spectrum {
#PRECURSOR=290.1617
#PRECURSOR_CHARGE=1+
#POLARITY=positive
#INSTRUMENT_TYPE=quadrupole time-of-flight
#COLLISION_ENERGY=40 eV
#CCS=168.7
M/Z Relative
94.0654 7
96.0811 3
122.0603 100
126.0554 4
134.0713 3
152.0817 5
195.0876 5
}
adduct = [M+H]+
neutral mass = 289.1539
formula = C14H19N5O2
smiles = Cc1ccc(C(=O)NCC2CCOC2c2ncn[nH]2)n1C
